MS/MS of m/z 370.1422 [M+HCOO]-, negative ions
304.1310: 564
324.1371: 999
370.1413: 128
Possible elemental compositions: C13H22F3N3OS (+1.3 ppm), C11H19N9OS (+2.1 ppm), C13H25F2N3S2 (-5.5 ppm), C15H23ClF3NO (+6.1 ppm); 36 CHNOPSFCl formulas within 10 ppm. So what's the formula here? C13H22F3N3OS. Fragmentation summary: 324.1371 C13H21F3N3OS-. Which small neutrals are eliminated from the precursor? CH2O2 (formic acid from the adduct) to 324.1371. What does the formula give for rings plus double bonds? 3. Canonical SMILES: O=C(NCC(F)(F)F)NCC1(N2CCSCC2)CCCC1. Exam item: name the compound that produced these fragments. 1-{[1-(thiomorpholin-4-yl)cyclopentyl]methyl}-3-(2,2,2-trifluoroethyl)urea. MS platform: Bruker timsTOF Pro 2. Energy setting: 20 eV. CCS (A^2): 181.7.
